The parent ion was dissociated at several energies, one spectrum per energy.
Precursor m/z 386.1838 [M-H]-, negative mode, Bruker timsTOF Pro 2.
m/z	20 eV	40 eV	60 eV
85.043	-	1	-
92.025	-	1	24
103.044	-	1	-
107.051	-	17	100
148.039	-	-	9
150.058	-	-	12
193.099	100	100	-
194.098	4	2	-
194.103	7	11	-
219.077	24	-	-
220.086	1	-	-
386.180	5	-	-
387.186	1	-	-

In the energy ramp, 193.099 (C10H13N2O2-) starts as the base peak and 107.051 (C7H7O-) ends as it.
Q: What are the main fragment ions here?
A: 219.077 C11H11N2O3-; 193.099 C10H13N2O2-; 150.058 C8H8NO2-; 107.051 C7H7O-; 92.025 C4H2N3-
Q: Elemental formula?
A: C19H25N5O4
Q: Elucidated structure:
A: COc1cccc(C(=O)NCCNC(=O)Nc2cnn(CC3CCCO3)c2)c1
Q: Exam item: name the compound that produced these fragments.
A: 3-methoxy-N-{2-[({1-[(oxolan-2-yl)methyl]-1H-pyrazol-4-yl}carbamoyl)amino]ethyl}benzamide
